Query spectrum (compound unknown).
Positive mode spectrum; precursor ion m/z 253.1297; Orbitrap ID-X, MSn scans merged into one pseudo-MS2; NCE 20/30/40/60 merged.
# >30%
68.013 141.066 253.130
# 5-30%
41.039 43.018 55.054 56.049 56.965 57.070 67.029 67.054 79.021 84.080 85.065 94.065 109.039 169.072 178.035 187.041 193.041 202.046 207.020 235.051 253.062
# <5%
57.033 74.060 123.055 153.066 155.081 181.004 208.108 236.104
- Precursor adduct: [M+H]+
- Give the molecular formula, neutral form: C11H16N4O3
- Key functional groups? amide
- Elucidated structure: CC1(Cn2cc(C(=O)NC3COC3)nn2)COC1
